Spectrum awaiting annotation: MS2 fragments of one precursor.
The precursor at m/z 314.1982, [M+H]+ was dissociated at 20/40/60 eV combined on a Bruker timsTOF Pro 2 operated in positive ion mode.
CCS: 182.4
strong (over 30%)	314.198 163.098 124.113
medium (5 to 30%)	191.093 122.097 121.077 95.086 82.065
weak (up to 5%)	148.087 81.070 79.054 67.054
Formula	C17H23N5O
Smiles	CN(C)c1ccc(-c2noc(C34CCCCC3NCC4)n2)nc1
